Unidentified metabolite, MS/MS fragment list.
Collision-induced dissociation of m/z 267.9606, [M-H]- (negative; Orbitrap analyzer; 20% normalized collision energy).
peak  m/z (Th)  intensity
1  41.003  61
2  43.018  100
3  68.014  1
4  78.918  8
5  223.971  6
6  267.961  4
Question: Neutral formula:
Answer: C10H8BrNO3
Question: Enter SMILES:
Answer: O=C(O)C1CC(c2cccc(Br)c2)=NO1
